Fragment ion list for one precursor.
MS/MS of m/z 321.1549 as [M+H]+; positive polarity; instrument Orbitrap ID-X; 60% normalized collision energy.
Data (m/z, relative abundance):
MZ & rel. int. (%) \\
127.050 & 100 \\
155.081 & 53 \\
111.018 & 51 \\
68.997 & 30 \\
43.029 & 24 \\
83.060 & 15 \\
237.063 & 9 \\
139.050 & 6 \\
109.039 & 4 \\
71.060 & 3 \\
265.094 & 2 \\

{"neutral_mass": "320.1485", "precursor_ion": "C15H21N4O4+", "fragments": "155.081 C7H11N2O2+, 127.050 C5H7N2O2+, 83.060 C4H7N2+", "formula": "C15H20N4O4", "rdbe": "8", "groups": "ester; pyrazole; pyrimidine", "smiles": "CCOC(=O)c1cnn(-c2nc(OCC)cc(OCC)n2)c1C"}
